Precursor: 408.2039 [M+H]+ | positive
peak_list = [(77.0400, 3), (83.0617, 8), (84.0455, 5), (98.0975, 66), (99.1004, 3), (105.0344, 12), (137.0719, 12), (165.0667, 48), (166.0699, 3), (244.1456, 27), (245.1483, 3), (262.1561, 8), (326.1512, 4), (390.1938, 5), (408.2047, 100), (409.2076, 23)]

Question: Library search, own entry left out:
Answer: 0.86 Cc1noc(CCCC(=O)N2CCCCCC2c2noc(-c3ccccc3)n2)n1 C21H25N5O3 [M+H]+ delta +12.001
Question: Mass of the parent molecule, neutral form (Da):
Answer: 407.1957
Question: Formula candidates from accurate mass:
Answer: C15H31F2NO9 (-0.2 ppm), C19H26FN5O4 (-0.6 ppm), C22H25N5O3 (+2.2 ppm); 86 CHNOPSFCl formulas within 10 ppm
Question: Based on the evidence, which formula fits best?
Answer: C22H25N5O3
Question: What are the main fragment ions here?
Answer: 244.1456 C14H18N3O+; 165.0667 C8H9N2O2+; 137.0719 C7H9N2O+; 105.0344 C7H5O+; 98.0975 C6H12N+
Question: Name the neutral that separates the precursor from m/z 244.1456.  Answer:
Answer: C8H8N2O2
Question: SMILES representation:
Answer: O=C(CCc1nc(C2CC2)no1)N1CCCCCC1c1noc(-c2ccccc2)n1
Question: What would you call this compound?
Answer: 3-(3-cyclopropyl-1,2,4-oxadiazol-5-yl)-1-[2-(5-phenyl-1,2,4-oxadiazol-3-yl)azepan-1-yl]propan-1-one
Question: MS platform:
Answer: Bruker timsTOF Pro 2
Question: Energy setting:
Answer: 20/40/60 eV combined
Question: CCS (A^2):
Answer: 206.1
